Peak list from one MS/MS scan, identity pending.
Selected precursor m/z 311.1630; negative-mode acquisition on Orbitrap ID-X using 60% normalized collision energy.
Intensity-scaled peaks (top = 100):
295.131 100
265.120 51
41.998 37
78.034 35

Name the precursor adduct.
[M-H]-
Identify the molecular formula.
C16H20N6O
Canonical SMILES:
CN(C)c1nc(N2CCCC2)ncc1NC(=O)c1cccnc1
